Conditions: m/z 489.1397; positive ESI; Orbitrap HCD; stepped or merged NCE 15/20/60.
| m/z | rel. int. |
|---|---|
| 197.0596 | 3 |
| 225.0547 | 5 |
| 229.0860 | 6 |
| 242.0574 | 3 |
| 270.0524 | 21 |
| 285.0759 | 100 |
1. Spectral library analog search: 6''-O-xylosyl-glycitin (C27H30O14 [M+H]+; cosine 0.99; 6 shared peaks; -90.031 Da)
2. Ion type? [M+H]+
3. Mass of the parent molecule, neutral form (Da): 488.1319
4. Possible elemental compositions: C24H24O11 (+1.2 ppm), C18H34ClN2O5PS2 (-2.3 ppm), C28H19F3N2O3 (-4.8 ppm); 224 CHNOPSFCl formulas within 5 ppm
5. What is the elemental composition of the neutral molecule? C24H24O11
6. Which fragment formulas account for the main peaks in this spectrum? 285.0759 C16H13O5+, 270.0524 C15H10O5+, 242.0574 C14H10O4+, 225.0547 C14H9O3+
7. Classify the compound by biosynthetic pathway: Shikimates and Phenylpropanoids / Isoflavonoids
8. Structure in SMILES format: COc1cc2c(=O)c(-c3ccc(O)cc3)coc2cc1OC1OC(COC(C)=O)C(O)C(O)C1O
9. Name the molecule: 6''-O-ACETYLGLYCITIN
10. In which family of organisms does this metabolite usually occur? Fabaceae
